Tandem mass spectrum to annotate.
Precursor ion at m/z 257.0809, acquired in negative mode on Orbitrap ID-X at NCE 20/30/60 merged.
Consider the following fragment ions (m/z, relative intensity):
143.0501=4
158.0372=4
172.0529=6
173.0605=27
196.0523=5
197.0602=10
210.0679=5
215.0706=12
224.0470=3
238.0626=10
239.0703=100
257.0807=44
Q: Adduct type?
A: [M-H]-
Q: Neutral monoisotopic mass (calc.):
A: 258.0892
Q: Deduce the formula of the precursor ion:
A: C15H13O4-
Q: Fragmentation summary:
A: 239.0703 C15H11O3-, 215.0706 C13H11O3-, 197.0602 C13H9O2-, 173.0605 C11H9O2-, 172.0529 C11H8O2-
Q: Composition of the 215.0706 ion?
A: C13H11O3-
Q: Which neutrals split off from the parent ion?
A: H2O (water) to 239.0703
Q: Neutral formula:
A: C15H14O4
Q: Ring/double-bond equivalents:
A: 9
Q: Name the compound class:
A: Benzenoids > Naphthalenes > Naphthols and derivatives
Q: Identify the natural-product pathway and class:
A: Polyketides; Naphthalenes; Naphthalenes and derivatives
Q: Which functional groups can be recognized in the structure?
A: ketone, phenol, alcohol, benzene ring
Q: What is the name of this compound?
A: Beijinchrome D
Q: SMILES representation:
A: CC(=O)c1c(O)cc2cccc3c2c1CC(C)(O)O3
Q: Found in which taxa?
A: Nocardia beijingensis
